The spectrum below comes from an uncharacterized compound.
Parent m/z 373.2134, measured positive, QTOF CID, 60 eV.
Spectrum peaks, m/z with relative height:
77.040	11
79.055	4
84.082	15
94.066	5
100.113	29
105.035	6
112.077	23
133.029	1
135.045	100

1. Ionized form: [M+H]+
2. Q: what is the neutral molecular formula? C21H28N2O4
3. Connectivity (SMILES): CC1CCCN(C(=O)C2CCN(C(=O)Cc3ccc4c(c3)OCO4)CC2)C1
